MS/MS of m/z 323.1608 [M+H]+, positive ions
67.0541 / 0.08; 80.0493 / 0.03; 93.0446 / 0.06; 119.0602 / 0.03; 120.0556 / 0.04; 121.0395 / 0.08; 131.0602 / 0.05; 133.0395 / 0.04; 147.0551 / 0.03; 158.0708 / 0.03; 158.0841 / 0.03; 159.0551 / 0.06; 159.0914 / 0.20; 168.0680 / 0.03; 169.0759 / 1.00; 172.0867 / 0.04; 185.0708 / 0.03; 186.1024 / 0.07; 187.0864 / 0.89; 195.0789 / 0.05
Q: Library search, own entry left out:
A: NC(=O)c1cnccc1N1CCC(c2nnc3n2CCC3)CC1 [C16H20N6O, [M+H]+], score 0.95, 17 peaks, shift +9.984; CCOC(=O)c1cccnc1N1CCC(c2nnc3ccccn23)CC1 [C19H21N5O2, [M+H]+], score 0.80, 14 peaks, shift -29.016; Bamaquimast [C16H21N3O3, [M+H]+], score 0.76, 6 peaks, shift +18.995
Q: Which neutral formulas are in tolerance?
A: C9H19F5N6O (-1.6 ppm), C17H18N6O (-2.1 ppm), C15H27ClO5 (-3.7 ppm); 19 CHNOPSFCl formulas within 5 ppm
Q: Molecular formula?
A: C17H18N6O
Q: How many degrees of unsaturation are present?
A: 12
Q: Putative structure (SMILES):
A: NC(=O)c1cnccc1N1CCC(c2nnc3ccccn23)CC1
Q: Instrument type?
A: Orbitrap ID-X
Q: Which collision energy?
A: NCE 60
